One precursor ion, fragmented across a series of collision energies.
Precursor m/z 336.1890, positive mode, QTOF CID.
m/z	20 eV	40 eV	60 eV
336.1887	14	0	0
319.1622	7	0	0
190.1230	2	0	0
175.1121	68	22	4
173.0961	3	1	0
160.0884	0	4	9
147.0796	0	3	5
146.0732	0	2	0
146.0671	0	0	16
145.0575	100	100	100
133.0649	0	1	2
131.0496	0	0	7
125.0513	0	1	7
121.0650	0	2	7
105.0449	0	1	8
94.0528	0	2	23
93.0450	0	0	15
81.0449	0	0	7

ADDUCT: [M+H]+
FRAGMENTS: 175.1121 C12H15O+; 145.0575 C6H7F2N2+; 94.0528 C5H6N2+; 93.0450 C5H5N2+
FORMULA: C18H23F2N3O
SMILES: COc1ccc2c(c1)CCCC2CNCc1cnn(CC(F)F)c1
